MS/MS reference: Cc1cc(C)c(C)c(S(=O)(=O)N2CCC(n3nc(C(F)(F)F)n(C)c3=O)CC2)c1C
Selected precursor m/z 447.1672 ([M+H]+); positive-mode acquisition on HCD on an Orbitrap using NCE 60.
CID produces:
+ [≤ 5 %]: m/z 93.0701	118.0780	131.0861	151.1122
++ [5–30 %]: m/z 82.0652	91.0544	105.0701
+++ [> 30 %]: m/z 133.1016
